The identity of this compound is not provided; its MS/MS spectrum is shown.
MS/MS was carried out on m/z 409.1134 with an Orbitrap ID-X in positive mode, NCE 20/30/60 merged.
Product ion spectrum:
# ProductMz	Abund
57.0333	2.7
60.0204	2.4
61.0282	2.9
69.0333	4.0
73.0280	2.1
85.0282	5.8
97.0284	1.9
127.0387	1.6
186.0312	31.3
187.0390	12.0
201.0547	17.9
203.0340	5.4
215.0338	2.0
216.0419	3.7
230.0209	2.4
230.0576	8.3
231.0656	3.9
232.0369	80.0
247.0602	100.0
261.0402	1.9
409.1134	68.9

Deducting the [M+H]+ adduct from the precursor gives 409.1134 - 1.0073 = 408.1061 Da.
We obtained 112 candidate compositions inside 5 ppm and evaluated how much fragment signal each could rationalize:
C14H17N8O5P +0.4 ppm, 99%
C12H19F2N8O2PS +0.9 ppm, 99%
C20H24O5S2 -1.0 ppm, 99%
C19H20O10 +1.2 ppm, 99%
C18H18F2N4O3S -1.6 ppm, 99%
Candidate C19H20O10 preferred (+1.2 ppm, RDBE 10); candidates such as C20H24O5S2 achieve the same coverage only with more heteroatom kinds.
Annotated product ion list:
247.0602 C13H11O5+, loss of an anhydrohexose (C6H10O5)
232.0369 C12H8O5+, loss of C7H13O5
230.0576 C13H10O4+, loss of C6H11O6
203.0340 C11H7O4+, loss of C8H14O6
201.0547 C12H9O3+, loss of C7H12O7
187.0390 C11H7O3+, loss of C8H14O7
186.0312 C11H6O3+, loss of C8H15O7
85.0282 C4H5O2+, loss of C15H16O8
69.0333 C4H5O+, loss of C15H16O9
Which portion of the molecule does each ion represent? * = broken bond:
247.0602 *OCc1cc(=O)c2c(OC)c3ccoc3cc2o1
232.0369 *OCc1cc(=O)c2c(O*)c3ccoc3cc2o1
230.0576 *Cc1cc(=O)c2c(OC)c3ccoc3cc2o1
203.0340 *Oc1c2ccoc2cc2oc(*)cc(=O)c12
The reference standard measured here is Khelloside, C19H20O10, COc1c2ccoc2cc2oc(COC3OC(CO)C(O)C(O)C3O)cc(=O)c12.
Natural-product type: Polyketides; Chromanes
